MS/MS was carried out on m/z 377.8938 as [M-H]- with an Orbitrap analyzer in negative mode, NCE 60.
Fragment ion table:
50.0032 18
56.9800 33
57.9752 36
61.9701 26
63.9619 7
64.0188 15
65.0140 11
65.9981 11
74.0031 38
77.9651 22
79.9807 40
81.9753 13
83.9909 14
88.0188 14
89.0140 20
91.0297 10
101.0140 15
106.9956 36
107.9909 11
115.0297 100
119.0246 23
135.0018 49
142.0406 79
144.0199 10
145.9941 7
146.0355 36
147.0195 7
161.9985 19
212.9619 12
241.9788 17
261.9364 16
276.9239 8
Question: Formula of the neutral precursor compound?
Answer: C8H8Cl3N3O4S2
Question: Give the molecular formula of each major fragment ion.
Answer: 79.9807 H2NO2S-; 77.9651 NO2S-; 63.9619 O2S-; 61.9701 NOS-
Question: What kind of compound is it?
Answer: Benzene and substituted derivatives / Benzenesulfonamides
Question: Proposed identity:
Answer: Clorsulon
Question: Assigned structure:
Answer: Nc1cc(C(Cl)=C(Cl)Cl)c(S(N)(=O)=O)cc1S(N)(=O)=O
